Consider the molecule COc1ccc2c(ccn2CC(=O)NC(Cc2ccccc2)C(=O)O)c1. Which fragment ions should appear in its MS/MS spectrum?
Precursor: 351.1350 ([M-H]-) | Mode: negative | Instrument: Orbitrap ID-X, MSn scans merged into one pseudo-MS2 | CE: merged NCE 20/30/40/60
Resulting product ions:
MEDIUM, 5–30 %:
72.0087 [C2H2NO2-], 146.0603 [C9H8NO-]
LARGE, > 30 %:
147.0445 [C9H7O2-], 164.0706 [C9H10NO2-], 131.0371 [C8H5NO-], 203.0811 [C11H11N2O2-], 351.1328 [C20H19N2O4-], 41.9981 [CNO-]
